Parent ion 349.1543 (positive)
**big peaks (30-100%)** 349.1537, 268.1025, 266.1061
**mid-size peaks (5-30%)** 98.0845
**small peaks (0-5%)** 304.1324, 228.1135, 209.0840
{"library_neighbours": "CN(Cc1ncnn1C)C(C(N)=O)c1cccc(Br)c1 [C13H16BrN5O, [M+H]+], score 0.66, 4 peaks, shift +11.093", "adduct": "[M+H]+", "neutral_mass": "348.1465", "formula": "C16H21ClN6O", "precursor_ion": "C16H22ClN6O+", "fragments": "266.1061 C13H17ClN3O+; 98.0845 C5H10N2+", "smiles": "Cn1cnnc1CN1CCN(C(C(N)=O)c2ccc(Cl)cc2)CC1", "instrument": "Bruker timsTOF Pro 2", "collision_energy": "20 eV", "ccs": "178.6"}
